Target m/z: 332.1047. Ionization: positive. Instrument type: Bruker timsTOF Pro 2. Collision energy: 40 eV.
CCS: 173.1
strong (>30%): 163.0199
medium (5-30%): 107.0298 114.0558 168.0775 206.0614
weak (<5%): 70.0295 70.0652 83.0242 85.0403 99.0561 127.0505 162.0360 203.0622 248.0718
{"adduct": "[M+H]+", "formula": "C16H14FN3O4", "smiles": "Cc1nnc(C2CN(C(=O)c3cc4cc(F)ccc4o3)CCO2)o1"}
